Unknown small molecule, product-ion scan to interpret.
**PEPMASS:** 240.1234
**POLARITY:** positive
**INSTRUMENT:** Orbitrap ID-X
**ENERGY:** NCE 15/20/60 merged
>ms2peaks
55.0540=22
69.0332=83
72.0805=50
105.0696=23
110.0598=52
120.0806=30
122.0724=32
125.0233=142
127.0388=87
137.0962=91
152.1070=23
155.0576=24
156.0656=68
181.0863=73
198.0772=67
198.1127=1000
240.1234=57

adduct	[M+H]+
neutral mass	239.1158
precursor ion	C12H18NO4+
fragments	198.1127 C10H16NO3+; 137.0962 C9H13O+; 125.0233 C6H5O3+
neutral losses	C2H2O (ketene) to 198.1127
formula	C12H17NO4
rdbe	5
class	Pyranones and derivatives
np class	Polyketides; Cyclic polyketides; 2-pyrone derivatives
groups	amide; methoxy
name	Campyrone C
smiles	COc1cc(C(NC(C)=O)C(C)C)oc(=O)c1
